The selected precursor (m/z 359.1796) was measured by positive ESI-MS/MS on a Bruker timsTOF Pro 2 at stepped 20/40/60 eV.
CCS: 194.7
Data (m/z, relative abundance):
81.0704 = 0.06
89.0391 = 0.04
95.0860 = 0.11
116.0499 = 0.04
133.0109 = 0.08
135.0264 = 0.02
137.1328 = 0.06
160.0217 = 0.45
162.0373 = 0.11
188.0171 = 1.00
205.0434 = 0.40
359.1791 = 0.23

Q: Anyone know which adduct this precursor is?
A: [M+H]+
Q: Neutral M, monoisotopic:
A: 358.1715
Q: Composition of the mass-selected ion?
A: C20H27N2O2S+
Q: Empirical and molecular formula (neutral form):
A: C20H26N2O2S
Q: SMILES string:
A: CCC(CC)C1CC(NC(=O)c2ccc(-c3cscn3)cc2)CCO1
